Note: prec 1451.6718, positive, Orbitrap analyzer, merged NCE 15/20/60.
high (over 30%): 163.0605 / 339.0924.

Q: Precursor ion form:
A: [M+H]+
Q: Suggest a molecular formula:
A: C68H106O33
Q: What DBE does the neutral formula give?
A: 16
Q: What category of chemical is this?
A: Terpene glycosides
Q: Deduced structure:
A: CC=C(C)C(=O)OC1C(OC(C)=O)C23C(O)OC4(CCC5C6(C)CCC(OC7OC(C(=O)O)C(O)C(OC8OC(CO)C(O)C(O)C8OC8OC(C)C(O)C(O)C8OC8OCC(O)C(O)C8O)C7OC7OC(CO)C(O)C(O)C7O)C(C)(C)C6CCC5(C)C4(C)CC2OC(C)=O)C3CC1(C)C
